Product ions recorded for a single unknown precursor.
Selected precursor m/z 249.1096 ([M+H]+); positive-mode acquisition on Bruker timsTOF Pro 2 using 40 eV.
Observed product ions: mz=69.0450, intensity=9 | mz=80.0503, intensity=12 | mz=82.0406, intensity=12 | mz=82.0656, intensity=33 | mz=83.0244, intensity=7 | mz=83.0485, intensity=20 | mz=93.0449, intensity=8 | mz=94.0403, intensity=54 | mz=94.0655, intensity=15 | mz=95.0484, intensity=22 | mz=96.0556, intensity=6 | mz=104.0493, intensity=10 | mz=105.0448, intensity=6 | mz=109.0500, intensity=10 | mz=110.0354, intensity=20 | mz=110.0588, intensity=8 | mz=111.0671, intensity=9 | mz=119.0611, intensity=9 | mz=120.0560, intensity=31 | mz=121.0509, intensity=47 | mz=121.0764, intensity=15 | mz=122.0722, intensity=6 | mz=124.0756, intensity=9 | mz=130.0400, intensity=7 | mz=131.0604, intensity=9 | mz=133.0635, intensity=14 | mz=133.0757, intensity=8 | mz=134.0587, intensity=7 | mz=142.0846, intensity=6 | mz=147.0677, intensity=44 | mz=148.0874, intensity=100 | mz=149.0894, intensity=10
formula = C10H12N6O2
smiles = O=C(O)C1CCN(c2cncc3nnnn23)CC1
